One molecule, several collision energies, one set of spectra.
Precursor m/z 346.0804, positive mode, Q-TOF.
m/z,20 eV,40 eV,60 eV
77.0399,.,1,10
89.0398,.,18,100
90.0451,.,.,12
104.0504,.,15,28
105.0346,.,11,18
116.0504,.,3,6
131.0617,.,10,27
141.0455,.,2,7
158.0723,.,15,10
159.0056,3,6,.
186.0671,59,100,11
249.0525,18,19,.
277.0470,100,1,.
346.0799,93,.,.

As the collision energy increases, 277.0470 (C13H13N2OS2+) gives way to 89.0398 (C7H5+) as the dominant ion.
adduct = [M+H]+
fragments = 277.0470 C13H13N2OS2+; 249.0525 C12H13N2S2+; 186.0671 C10H8N3O+; 158.0723 C9H8N3+; 105.0346 C7H5O+; 104.0504 C7H6N+; 89.0398 C7H5+
formula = C15H15N5OS2
name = N-[4-methyl-5-(methylsulfanyl)-1,3-thiazol-2-yl]-4-[(1H-1,2,4-triazol-1-yl)methyl]benzamide
smiles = CSc1sc(NC(=O)c2ccc(Cn3cncn3)cc2)nc1C
